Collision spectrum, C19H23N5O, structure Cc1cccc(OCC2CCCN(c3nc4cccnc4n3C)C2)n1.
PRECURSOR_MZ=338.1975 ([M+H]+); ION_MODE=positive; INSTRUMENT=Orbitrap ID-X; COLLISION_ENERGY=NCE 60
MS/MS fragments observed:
strong (>30%): 175.098 [C9H11N4+] 229.145 [C13H17N4+]
medium (5-30%): 81.070 [C6H9+] 134.071 [C7H8N3+] 161.082 [C8H9N4+] 187.098 [C10H11N4+] 201.113 [C11H13N4+]
weak (<5%): 79.054 [C6H7+] 148.087 149.082 [C7H9N4+] 193.108
